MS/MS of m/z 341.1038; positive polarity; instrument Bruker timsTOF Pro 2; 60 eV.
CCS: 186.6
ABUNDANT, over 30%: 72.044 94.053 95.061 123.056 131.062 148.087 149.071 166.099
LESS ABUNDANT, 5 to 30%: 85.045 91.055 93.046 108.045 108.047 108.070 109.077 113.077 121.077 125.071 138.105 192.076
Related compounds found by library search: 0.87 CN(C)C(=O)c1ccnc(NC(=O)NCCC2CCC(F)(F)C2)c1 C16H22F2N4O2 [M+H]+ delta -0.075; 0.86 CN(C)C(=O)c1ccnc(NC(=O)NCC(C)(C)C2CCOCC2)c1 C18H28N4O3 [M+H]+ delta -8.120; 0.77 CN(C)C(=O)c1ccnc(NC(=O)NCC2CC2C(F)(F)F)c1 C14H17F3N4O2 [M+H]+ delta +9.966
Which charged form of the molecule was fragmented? [M+Na]+
Formula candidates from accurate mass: C14H20ClFN2O3 (-0.2 ppm), C15H18N4O2S (-1.5 ppm), C9H17F3N4O5 (-1.7 ppm), C14H22O6S (+2.7 ppm), C11H20F2O8 (+6.1 ppm); 59 CHNOPSFCl formulas within 10 ppm
What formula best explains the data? C15H18N4O2S
Major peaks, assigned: 166.099 C8H12N3O+; 149.071 C8H9N2O+; 148.087 C8H10N3+
Give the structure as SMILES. c1ccc(NC(=O)c2cnc(CCC)s2)cc1NC(=O)NC
Give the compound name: N-{3-[(methylcarbamoyl)amino]phenyl}-2-propyl-1,3-thiazole-5-carboxamide
